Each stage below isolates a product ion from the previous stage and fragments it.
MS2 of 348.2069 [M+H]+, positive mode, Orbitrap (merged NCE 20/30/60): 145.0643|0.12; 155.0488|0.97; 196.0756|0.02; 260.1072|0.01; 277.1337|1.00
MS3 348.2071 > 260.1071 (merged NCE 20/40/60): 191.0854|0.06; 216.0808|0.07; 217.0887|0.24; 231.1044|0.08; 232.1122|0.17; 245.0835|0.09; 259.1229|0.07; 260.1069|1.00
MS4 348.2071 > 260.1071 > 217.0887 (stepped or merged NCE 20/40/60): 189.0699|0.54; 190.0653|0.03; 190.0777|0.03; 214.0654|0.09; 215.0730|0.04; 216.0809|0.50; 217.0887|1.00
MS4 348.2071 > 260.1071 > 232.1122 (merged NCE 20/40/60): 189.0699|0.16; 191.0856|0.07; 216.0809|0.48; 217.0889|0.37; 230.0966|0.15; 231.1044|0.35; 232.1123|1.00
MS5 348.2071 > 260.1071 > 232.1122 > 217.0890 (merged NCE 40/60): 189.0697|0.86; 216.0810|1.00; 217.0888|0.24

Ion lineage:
C22H26N3O+ -(C4H12N2)-> C18H14NO+ -(C2H3O)-> C16H11N+
C22H26N3O+ -(C4H12N2)-> C18H14NO+ -(CO)-> C17H14N+ -(CH3)-> C16H11N+
FORMULA	C22H25N3O
SMILES	Cn1cccc1C(CNC(=O)c1ccc2ccccc2c1)N1CCCC1
